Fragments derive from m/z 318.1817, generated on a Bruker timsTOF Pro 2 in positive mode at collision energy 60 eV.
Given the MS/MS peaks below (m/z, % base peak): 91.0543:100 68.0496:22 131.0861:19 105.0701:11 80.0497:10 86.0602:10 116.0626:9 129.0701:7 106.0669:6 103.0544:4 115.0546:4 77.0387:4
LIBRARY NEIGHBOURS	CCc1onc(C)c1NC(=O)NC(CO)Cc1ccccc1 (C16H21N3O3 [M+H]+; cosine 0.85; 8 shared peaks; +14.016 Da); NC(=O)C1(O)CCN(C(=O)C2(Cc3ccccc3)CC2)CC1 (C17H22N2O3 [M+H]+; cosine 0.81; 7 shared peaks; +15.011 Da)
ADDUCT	[M+H]+
FORMULA	C17H23N3O3
FRAGMENTS	131.0861 C10H11+, 129.0701 C10H9+, 116.0626 C9H8+, 105.0701 C8H9+, 91.0543 C7H7+, 86.0602 C4H8NO+, 80.0497 C5H6N+, 68.0496 C4H6N+
DIAGNOSTIC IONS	91.0543 = benzyl/tropylium, 77.0387 = phenyl
GROUPS	alcohol; tertiary amine; benzene ring; pyrrolidine
SMILES	Cc1noc(C2CC(O)CN2CC(O)CCc2ccccc2)n1
